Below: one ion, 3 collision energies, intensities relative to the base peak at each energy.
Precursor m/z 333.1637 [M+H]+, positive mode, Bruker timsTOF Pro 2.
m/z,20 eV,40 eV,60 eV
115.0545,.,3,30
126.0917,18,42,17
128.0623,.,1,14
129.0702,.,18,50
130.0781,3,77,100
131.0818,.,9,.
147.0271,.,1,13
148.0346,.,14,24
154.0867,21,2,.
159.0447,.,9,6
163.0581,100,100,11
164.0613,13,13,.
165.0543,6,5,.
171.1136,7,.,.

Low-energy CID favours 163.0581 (C10H11S+), whereas high-energy CID favours 130.0781 (C10H10+).
FRAGMENTS	163.0581 C10H11S+, 154.0867 C8H12NO2+, 148.0346 C9H8S+, 147.0271 C9H7S+, 130.0781 C10H10+, 129.0702 C10H9+, 128.0623 C10H8+, 126.0917 C7H12NO+
FORMULA	C18H24N2O2S
SMILES	CCC(C(=O)NC1CCSc2ccc(C)cc21)N1CCCC1=O
